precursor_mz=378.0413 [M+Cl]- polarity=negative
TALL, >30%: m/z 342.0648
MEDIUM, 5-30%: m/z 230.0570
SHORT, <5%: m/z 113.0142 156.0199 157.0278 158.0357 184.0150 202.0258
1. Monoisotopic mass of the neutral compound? 343.0724
2. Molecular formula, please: C17H14ClN3O3
3. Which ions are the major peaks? 342.0648 C17H13ClN3O3-, 230.0570 C11H8N3O3-, 184.0150 C9H2N3O2-
4. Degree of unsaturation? 12
5. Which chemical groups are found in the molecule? ester; amide; benzene ring; pyridine; pyrazole; aryl chloride
6. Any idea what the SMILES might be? CCOC(=O)c1cnn2ccc(NC(=O)c3ccccc3Cl)cc12
7. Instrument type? Orbitrap ID-X, MSn scans merged into one pseudo-MS2
8. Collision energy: stepped or merged NCE 15/20/40/60
